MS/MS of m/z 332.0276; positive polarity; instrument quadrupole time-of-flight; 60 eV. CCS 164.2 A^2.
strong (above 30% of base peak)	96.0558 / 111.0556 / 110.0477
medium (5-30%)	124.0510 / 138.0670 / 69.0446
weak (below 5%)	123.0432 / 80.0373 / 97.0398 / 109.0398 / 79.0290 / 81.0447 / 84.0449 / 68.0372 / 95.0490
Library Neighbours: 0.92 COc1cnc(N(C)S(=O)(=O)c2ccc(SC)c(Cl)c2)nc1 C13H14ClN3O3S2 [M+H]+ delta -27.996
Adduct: [M+H]+
Neutral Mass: 331.0194
Formula: C12H11ClFN3O3S
Fragments: 124.0510 C5H6N3O+, 111.0556 C5H7N2O+, 97.0398 C4H5N2O+, 96.0558 C4H6N3+, 80.0373 C4H4N2+, 69.0446 C3H5N2+
Rdbe: 8
Groups: methoxy; sulfonamide; benzene ring; pyrimidine; aryl fluoride; aryl chloride
Smiles: COc1cnc(N(C)S(=O)(=O)c2cccc(Cl)c2F)nc1
